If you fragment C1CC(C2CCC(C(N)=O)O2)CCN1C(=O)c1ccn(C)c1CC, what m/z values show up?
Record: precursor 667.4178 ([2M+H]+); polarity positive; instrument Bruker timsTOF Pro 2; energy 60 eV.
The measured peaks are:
LARGE, over 30% | 136.075
MEDIUM, 5 to 30% | 197.131	152.072	154.124
